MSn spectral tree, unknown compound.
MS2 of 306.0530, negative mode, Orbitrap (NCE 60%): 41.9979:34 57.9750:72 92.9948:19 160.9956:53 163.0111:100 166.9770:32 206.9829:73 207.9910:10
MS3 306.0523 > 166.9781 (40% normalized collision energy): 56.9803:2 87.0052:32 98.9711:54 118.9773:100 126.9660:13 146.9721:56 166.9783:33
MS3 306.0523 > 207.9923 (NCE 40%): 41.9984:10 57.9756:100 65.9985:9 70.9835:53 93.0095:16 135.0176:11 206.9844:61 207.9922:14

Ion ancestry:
C11H11F3N3O2S- -(C5H8NO)-> C6H3F3N2OS-
How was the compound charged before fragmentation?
[M-H]-
Deduce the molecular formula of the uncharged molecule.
C11H12F3N3O2S
Structure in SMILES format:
O=C(CSc1nc(=O)cc(C(F)(F)F)[nH]1)N1CCCC1
